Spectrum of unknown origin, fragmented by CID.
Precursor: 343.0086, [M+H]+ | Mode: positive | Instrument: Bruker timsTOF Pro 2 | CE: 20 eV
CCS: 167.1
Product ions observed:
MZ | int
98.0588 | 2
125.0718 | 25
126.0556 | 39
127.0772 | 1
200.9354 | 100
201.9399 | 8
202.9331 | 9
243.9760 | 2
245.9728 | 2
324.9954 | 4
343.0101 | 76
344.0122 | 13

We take [M+H]+, so the intact neutral weighs 343.0086 - 1.0073 = 342.0013 Da.
Elemental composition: C13H12BrFN2O3, -0.6 ppm, RDBE 8.
Key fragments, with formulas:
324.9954 C13H11BrFN2O2+, loss of water (H2O)
200.9354 C7H3BrFO+, loss of C6H10N2O2
Annotated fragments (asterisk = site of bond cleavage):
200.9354 *C(=O)c1cc(Br)ccc1F
Pretty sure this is O=C(NCCN1C(=O)CCC1=O)c1cc(Br)ccc1F - formula checks out as C13H12BrFN2O3.
